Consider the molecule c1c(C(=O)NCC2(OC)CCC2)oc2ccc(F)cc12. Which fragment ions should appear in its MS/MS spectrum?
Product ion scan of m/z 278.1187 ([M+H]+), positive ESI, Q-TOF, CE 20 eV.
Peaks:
strong (>30%): 163.020 [C9H4FO2+] 246.093 [C14H13FNO2+]
medium (5-30%): 180.046 [C9H7FNO2+]
Ion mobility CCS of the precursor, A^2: 163.4
